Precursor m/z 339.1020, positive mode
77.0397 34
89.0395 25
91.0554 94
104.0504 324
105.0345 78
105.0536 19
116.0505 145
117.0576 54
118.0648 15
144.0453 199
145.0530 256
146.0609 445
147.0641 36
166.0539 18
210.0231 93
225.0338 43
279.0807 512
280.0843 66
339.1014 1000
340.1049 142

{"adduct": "[M+H]+", "formula": "C15H18N2O5S", "fragments": "279.0807 C13H15N2O3S+, 146.0609 C9H8NO+, 145.0530 C9H7NO+", "diagnostic_ions": "77.0397 = phenyl", "rdbe": "8", "smiles": "COC(=O)C(NS(=O)(=O)c1cnc(-c2ccccc2)o1)C(C)C", "instrument": "Bruker timsTOF Pro 2", "collision_energy": "20/40/60 eV combined", "ccs": "178.4"}
